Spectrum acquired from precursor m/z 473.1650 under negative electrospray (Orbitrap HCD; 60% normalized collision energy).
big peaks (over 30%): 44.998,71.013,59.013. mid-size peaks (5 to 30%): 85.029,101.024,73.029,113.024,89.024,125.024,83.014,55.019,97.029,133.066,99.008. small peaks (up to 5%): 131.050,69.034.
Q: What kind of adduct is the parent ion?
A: [M+HCOO]-
Q: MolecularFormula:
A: C20H28O10
Q: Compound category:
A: Fatty acyl glycosides
Q: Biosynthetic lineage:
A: Shikimates and Phenylpropanoids; Phenylpropanoids (C6-C3); Cinnamic acids and derivatives
Q: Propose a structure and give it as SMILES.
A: OCC1OC(OCC2OC(OCC=Cc3ccccc3)C(O)C(O)C2O)C(O)C1O
Q: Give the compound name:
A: Rosarin
